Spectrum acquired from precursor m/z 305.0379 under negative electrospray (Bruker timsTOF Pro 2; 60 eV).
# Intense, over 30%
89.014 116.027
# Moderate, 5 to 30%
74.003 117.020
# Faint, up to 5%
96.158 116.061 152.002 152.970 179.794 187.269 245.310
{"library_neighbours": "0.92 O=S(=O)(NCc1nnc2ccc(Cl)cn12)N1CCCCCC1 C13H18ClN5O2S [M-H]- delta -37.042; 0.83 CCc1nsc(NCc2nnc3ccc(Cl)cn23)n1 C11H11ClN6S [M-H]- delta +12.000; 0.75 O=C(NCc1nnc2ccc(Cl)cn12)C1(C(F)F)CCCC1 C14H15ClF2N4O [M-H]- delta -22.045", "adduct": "[M-H]-", "candidate_formulas": "C12H11ClN6S (-0.9 ppm), C17H10N2O2S (-3.7 ppm), C8H17F2N2O2PS2 (+4.8 ppm), C7H19N2O5PS2 (-6.9 ppm); 83 CHNOPSFCl formulas within 10 ppm", "formula": "C12H11ClN6S", "fragments": "152.002 C6H3ClN3-", "smiles": "Clc1ccc2nnc(CNc3nc(C4CC4)ns3)n2c1", "name": "N-({6-chloro-[1,2,4]triazolo[4,3-a]pyridin-3-yl}methyl)-3-cyclopropyl-1,2,4-thiadiazol-5-amine"}
